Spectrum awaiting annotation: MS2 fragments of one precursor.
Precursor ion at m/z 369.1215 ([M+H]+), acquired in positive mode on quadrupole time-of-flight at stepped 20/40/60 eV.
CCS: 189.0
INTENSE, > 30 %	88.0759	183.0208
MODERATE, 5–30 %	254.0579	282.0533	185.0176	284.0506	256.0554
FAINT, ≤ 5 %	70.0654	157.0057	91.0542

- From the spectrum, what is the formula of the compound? C17H21ClN2O5
- Double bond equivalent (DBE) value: 8
- Give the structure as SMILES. CC(NC(=O)Cc1cc(Cl)c2c(c1)OCCO2)C(=O)N1CCOCC1
